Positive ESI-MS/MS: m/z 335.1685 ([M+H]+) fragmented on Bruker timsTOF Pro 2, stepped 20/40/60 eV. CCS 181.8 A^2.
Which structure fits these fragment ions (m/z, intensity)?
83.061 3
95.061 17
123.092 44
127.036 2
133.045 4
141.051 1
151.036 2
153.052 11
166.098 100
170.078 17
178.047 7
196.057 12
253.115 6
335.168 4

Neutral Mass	334.1605
Precursor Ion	C17H21F2N4O+
Fragments	253.115 C13H15F2N2O+; 196.057 C10H8F2NO+; 178.047 C10H6F2N+; 170.078 C9H10F2N+; 166.098 C8H12N3O+; 153.052 C9H7F2+; 123.092 C7H11N2+; 95.061 C5H7N2+
Formula	C17H20F2N4O
Rdbe	9
Groups	urea; benzene ring; pyrazole; aryl fluoride
Smiles	Cc1cnn(CCCNC(=O)N2CCc3c(F)cc(F)cc3C2)c1
